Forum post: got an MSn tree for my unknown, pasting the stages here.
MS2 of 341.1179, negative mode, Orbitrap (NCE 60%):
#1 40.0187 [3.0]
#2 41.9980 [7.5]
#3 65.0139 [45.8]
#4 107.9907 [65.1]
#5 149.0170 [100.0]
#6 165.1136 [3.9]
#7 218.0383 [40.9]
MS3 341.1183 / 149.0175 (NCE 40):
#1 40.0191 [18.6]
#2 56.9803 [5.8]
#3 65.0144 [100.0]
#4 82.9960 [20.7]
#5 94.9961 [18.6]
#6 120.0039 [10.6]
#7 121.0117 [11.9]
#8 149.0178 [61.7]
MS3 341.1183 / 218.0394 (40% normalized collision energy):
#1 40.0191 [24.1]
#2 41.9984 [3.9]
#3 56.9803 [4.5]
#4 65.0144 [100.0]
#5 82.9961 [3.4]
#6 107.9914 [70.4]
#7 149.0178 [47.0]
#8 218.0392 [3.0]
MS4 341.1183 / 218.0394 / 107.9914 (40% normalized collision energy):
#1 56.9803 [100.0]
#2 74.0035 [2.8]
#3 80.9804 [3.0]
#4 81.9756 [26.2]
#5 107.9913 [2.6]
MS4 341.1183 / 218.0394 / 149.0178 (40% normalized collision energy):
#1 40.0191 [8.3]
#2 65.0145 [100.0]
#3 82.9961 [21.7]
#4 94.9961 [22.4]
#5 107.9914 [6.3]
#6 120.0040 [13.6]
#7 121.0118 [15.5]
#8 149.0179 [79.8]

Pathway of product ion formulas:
C16H17N6OS-, minus C9H12N4O gives C7H5N2S-
C16H17N6OS-, minus C6H9N3 gives C10H8N3OS-, minus C3H3NO gives C7H5N2S-
Adduct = [M-H]-
Formula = C16H18N6OS
Smiles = C(=O)(c1cc(-c2cccs2)[nH]n1)N1CCn2c(nnc2C(C)C)C1
Name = 5-[3-(PROPAN-2-YL)-5H,6H,7H,8H-[1,2,4]TRIAZOLO[4,3-A]PYRAZINE-7-CARBONYL]-3-(THIOPHEN-2-YL)-1H-PYRAZOLE
